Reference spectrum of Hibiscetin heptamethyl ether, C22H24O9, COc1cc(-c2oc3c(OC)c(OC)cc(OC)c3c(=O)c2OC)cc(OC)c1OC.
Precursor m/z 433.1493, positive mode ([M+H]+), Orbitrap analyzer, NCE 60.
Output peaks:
>30%: 183.029	211.024	331.082	342.074	345.061	359.077	373.056	403.103 [C20H19O9+]
